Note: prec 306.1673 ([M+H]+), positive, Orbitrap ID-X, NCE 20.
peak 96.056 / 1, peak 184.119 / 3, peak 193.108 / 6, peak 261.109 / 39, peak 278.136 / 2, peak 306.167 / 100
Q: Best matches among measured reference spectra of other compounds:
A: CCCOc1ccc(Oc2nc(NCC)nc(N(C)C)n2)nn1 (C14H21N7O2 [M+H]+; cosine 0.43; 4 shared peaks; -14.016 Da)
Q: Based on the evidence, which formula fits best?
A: C13H19N7O2
Q: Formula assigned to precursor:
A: C13H20N7O2+
Q: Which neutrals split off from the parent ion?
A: C2H7N (dimethylamine or ethylamine) to 261.109
Q: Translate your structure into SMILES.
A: CCOc1ccc(Oc2nc(N(C)C)nc(N(C)C)n2)nn1
Q: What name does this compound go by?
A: N-{4-(dimethylamino)-6-[(6-ethoxy-3-pyridazinyl)oxy]-1,3,5-triazin-2-yl}-N,N-dimethylamine
